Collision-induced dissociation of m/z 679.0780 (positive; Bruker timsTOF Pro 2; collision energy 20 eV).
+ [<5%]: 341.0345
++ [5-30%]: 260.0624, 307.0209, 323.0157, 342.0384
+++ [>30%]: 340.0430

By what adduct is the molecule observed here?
[2M+H]+
Determine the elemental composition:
C13H13N3O4S2
Predicted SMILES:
NS(=O)(=O)c1ccc2c(c1)CCN2Cc1csc([N+](=O)[O-])c1
